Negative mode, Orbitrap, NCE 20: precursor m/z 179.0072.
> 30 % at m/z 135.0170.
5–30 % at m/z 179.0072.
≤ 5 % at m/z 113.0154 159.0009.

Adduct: [M-H]-
Formula: C5H3F3N2O2
Smiles: O=C(O)c1nc[nH]c1C(F)(F)F
